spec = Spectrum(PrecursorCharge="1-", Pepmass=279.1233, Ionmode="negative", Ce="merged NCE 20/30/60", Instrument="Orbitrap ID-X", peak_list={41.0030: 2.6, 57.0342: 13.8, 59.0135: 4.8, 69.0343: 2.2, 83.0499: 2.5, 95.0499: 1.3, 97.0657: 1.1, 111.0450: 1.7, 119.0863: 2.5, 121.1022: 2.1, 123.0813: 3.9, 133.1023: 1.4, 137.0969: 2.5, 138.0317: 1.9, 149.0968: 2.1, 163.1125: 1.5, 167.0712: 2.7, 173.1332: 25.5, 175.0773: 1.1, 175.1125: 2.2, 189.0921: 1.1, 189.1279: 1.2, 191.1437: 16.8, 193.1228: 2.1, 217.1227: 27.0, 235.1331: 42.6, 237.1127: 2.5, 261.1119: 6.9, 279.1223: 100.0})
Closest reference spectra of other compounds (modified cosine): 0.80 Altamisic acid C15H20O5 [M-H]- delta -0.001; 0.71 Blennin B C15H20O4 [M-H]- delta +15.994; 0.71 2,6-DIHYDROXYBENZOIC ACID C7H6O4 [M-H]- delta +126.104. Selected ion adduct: [M-H]-. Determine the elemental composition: C15H20O5. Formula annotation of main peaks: 235.1331 C14H19O3-; 217.1227 C14H17O2-; 173.1332 C13H17-. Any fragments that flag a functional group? 59.0135 = acetate or sugar cross-ring ion. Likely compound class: Lipids and lipid-like molecules > Prenol lipids > Terpene lactones. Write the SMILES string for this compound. C=C1C(=O)OC2C1CCC(C)C1(CCC(=O)O1)C2(C)O. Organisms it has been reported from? Ambrosia tenuifolia, Ambrosia confertiflora, Ambrosia cordifolia, Ambrosia canescens and others.
